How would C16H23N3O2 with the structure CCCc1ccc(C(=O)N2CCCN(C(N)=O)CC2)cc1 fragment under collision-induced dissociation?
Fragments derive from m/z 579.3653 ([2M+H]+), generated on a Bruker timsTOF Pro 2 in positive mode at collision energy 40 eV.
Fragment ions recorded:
* add_peak(147.081, 100) = C10H11O+
* add_peak(290.186, 64) = C16H24N3O2+
* add_peak(247.180, 49) = C15H23N2O+
* add_peak(273.159, 27) = C16H21N2O2+
Ion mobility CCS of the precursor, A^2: 238.2
